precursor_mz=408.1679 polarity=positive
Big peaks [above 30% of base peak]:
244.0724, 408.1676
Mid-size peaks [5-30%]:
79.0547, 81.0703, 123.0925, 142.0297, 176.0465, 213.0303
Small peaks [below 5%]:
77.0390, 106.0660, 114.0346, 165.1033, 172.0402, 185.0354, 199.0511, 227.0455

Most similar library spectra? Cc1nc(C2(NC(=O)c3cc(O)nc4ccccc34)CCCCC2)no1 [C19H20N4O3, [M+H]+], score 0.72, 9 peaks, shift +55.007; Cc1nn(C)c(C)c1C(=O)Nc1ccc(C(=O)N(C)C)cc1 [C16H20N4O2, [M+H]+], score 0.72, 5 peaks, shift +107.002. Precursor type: [M+H]+. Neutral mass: 407.1594. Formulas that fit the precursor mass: C13H23ClFN9O3 (+2.4 ppm), C19H18FN9O (-3.0 ppm), C21H21N5O4 (+3.1 ppm), C18H23ClFN7O (-7.5 ppm), C19H26F4NO2P (-7.6 ppm); 128 CHNOPSFCl formulas within 10 ppm. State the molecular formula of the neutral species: C21H21N5O4. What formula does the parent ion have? C21H22N5O4+. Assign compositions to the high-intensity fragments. 244.0724 C12H10N3O3+; 123.0925 C7H11N2+; 81.0703 C6H9+. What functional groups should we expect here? amide, pyridine, furan. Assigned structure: Cc1nc(C2(NC(=O)c3cc(-c4ccco4)nc4onc(C)c34)CCCCC2)no1. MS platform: Bruker timsTOF Pro 2. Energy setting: stepped 20/40/60 eV. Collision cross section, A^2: 199.3.
